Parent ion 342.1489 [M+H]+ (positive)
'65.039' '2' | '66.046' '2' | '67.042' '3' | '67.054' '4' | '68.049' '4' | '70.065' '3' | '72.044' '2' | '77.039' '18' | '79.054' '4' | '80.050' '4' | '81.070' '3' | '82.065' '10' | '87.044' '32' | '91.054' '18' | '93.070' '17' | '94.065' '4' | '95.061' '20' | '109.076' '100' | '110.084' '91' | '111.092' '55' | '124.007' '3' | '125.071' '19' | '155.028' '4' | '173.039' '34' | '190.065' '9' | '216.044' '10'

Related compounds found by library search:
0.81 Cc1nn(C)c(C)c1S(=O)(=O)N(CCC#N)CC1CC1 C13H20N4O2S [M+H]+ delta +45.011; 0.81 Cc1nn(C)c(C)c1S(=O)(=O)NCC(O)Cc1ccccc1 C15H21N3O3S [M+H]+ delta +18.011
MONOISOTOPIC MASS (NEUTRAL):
341.1409
Neutral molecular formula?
C15H23N3O4S
Structure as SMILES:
COC(=O)C1C2CCC(C2)C1NS(=O)(=O)c1c(C)nn(C)c1C
Instrument:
Bruker timsTOF Pro 2
Energy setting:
60 eV
Collision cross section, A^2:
176.3
